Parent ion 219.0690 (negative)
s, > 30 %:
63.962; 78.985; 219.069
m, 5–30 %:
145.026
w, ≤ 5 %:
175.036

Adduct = [M-H]-
Neutral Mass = 220.0769
Formula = C9H16O4S
Smiles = CS(=O)(=O)C1CCCC(CC(=O)O)C1
Name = 2-(3-methanesulfonylcyclohexyl)acetic acid
Instrument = Orbitrap ID-X
Collision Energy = NCE 20/30/60 merged
